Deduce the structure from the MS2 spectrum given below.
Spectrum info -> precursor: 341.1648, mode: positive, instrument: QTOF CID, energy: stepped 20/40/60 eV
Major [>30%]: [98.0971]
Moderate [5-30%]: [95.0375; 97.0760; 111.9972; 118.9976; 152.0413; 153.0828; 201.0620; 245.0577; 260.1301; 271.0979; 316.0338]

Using [M+H]+, the arithmetic 341.1648 - 1.0073 gives 340.1575 Da for M.
Candidates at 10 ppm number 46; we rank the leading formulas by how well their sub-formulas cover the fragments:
C15H24N4O3S +1.8 ppm, 88%
C13H26FN2O5P +3.5 ppm, 87%
C11H23F2N6O2P -3.8 ppm, 87%
C9H25N8O2PS +4.8 ppm, 87%
C10H22F2N8OS -8.9 ppm, 87%
Result: C15H24N4O3S explains the most MS/MS signal at +1.8 ppm, RDBE 6.
Main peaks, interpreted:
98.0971 C6H12N+, loss of C9H13N3O3S
97.0760 C5H9N2+, loss of C10H16N2O3S
Fragments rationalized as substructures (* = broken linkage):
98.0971 *CC1CCCCN1*
97.0760 *Cn1cc(C)cn1
The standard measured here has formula C15H24N4O3S and structure Cc1cnn(CC2CCCCN2C(=O)CN2CCCS2(=O)=O)c1.
